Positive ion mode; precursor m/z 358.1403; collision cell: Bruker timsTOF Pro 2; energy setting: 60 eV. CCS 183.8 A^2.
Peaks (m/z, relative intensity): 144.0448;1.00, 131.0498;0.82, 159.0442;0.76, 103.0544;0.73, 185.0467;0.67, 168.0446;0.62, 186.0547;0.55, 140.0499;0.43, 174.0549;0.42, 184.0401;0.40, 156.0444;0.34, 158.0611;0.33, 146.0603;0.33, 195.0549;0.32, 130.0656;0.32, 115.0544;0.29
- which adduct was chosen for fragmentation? [M+H]+
- Calculate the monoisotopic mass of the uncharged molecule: 357.1325
- Provide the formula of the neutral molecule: C18H19N3O5
- What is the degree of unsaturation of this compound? 11
- What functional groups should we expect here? amide; methoxy; benzene ring; furan; pyrazole
- Which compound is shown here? 3-(methoxymethyl)-N-[(3S,4S)-4-(1H-pyrazol-4-yloxy)oxolan-3-yl]-1-benzofuran-2-carboxamide
- Suggested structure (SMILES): COCc1c(C(=O)NC2COCC2Oc2cn[nH]c2)oc2ccccc12
